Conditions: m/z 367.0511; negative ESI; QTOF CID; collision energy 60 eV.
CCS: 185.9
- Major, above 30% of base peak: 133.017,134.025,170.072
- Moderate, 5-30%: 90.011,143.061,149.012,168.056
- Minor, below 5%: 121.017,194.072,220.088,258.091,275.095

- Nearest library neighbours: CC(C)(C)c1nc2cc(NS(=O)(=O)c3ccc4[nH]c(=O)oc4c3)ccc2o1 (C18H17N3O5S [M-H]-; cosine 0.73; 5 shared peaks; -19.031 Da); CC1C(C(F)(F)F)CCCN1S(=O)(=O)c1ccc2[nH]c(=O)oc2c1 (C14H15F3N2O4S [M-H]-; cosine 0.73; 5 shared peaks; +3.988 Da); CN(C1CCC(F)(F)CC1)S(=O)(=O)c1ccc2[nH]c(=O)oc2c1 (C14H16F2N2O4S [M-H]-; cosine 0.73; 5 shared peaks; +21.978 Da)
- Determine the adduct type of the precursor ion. [M-H]-
- What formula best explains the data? C17H12N4O4S
- Label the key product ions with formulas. 170.072 C10H8N3-; 168.056 C10H6N3-; 134.025 C7H4NO2-; 90.011 C4N3-
- Functional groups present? sulfonamide, benzene ring, pyrimidine
- Molecule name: 2-oxo-N-(2-phenylpyrimidin-5-yl)-2,3-dihydro-1,3-benzoxazole-6-sulfonamide
- Identify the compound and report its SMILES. O=c1[nH]c2ccc(S(=O)(=O)Nc3cnc(-c4ccccc4)nc3)cc2o1
